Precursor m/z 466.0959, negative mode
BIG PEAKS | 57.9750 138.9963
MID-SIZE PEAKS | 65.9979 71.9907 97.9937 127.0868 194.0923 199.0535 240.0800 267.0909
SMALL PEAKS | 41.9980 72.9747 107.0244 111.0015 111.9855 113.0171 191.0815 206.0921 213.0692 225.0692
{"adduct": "[M+HCOO]-", "neutral_mass": "421.0975", "formula": "C18H20ClN5O3S", "groups": "amide; urea; benzene ring; piperidine; thiazole; aryl chloride", "name": "1-[2-(2-{[(4-CHLOROPHENYL)CARBAMOYL]AMINO}-1,3-THIAZOL-4-YL)ACETYL]PIPERIDINE-4-CARBOXAMIDE", "smiles": "NC(=O)C1CCN(C(=O)Cc2csc(NC(=O)Nc3ccc(Cl)cc3)n2)CC1", "instrument": "Orbitrap ID-X", "collision_energy": "NCE 60%"}
